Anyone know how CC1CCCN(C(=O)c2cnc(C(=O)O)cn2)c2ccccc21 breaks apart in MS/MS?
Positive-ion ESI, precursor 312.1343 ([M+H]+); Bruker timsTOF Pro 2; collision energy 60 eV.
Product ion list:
67.030:9 79.030:8[C4H3N2+] 91.055:9[C7H7+] 95.025:12[C4H3N2O+] 106.066:6[C7H8N+] 115.055:6[C9H7+] 117.057:24[C8H7N+] 118.066:43[C8H8N+] 123.019:7[C5H3N2O2+] 128.050:10[C9H6N+] 130.065:27[C9H8N+] 131.073:34[C9H9N+] 132.081:49[C9H10N+] 140.050:19[C10H6N+] 144.081:9[C10H10N+] 146.097:100[C10H12N+]
Ion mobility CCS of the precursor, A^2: 172.0
